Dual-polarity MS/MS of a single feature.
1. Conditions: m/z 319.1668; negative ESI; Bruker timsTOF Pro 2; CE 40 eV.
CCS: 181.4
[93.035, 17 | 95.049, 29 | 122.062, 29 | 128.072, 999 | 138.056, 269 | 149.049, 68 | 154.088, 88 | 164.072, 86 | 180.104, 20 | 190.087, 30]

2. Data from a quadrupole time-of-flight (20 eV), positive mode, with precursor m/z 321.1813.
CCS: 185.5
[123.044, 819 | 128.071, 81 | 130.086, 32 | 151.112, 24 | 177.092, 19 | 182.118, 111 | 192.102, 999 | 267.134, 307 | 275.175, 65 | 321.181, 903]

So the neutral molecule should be 320.1741 from 319.1668 as [M-H]-, 320.1740 from 321.1813 as [M+H]+.
FORMULA	C17H24N2O4
FRAGMENTS	from the [M+H]+ precursor, 267.134 C13H19N2O4+, 192.102 C11H14NO2+, 182.118 C10H16NO2+, 128.071 C6H10NO2+, 123.044 C7H7O2+
SMILES	Cc1cc(C(=O)NC2CC(N(CC(=O)O)CC3CC3)C2)c(C)o1
